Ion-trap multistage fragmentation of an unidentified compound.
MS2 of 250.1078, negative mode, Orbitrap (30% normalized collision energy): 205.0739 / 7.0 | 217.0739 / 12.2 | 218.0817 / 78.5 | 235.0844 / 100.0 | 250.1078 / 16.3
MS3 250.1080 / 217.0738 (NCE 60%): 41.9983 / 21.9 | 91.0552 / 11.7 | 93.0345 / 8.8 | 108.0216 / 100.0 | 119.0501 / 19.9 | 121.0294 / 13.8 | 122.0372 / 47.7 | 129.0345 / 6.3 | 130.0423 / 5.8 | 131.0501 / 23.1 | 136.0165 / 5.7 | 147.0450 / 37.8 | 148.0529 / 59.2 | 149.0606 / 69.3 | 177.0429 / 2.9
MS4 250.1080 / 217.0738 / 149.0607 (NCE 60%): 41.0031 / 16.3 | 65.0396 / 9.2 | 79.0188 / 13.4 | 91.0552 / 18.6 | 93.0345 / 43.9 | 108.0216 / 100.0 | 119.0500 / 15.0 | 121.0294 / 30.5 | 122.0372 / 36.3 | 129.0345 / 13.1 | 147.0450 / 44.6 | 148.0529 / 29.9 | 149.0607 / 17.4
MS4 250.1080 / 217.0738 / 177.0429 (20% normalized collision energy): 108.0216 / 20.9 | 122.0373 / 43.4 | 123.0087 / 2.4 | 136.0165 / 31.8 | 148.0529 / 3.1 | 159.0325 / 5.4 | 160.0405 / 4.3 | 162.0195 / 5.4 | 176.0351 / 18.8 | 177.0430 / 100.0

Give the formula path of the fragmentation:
C13H16NO4-, minus CH5O gives C12H11NO3-, minus C3H2NO gives C9H9O2-
C13H16NO4-, minus CH5O gives C12H11NO3-, minus C3H4 gives C9H7NO3-
- The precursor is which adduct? [M-H]-
- Formula: C13H17NO4
- Molecule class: Benzene and substituted derivatives / Benzoic acids and derivatives
- Structure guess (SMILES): C=CCc1cc(OC)c(O)c(C(=O)NCCO)c1
- Exam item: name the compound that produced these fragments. Alibendol
